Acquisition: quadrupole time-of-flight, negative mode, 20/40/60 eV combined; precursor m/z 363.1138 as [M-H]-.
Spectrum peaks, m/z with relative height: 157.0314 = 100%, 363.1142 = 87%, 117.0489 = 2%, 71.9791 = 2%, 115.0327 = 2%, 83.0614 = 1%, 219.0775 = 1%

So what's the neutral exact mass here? 364.1205. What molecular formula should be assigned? C16H20N4O4S. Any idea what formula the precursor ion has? C16H19N4O4S-. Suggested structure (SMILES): CCCn1c(O)nnc1SC(C)C(=O)Nc1ccc2c(c1)OCCO2.
